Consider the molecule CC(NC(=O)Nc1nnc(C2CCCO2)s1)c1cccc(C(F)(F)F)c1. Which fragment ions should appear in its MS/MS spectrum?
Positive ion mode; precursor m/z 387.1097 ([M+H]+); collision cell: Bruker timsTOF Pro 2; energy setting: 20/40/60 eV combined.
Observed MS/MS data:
71.0503 <10>
102.0127 <14>
133.0454 <6>
153.0517 <5>
172.0546 <100>
198.0340 <4>
215.0604 <21>
387.1103 <21>
